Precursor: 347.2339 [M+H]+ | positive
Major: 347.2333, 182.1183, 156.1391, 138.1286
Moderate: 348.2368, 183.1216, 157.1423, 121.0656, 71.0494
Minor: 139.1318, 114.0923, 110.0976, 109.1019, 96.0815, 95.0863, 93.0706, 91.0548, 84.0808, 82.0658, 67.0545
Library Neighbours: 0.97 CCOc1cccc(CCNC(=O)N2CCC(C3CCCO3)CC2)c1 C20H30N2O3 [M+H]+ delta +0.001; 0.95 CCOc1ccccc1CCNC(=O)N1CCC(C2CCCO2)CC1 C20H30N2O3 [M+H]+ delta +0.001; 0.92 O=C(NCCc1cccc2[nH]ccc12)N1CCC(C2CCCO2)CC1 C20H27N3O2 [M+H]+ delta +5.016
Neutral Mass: 346.2256
Candidate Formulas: C20H30N2O3 (+2.8 ppm), C18H27FN6 (-4.3 ppm), C13H27FN8O2 (+7.3 ppm); 20 CHNOPSFCl formulas within 10 ppm
Formula: C20H30N2O3
Groups: methoxy, urea, benzene ring, piperidine
Smiles: COc1cccc(CCCNC(=O)N2CCC(C3CCCO3)CC2)c1
Instrument: Bruker timsTOF Pro 2
Collision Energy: stepped 20/40/60 eV
Ccs: 183.5
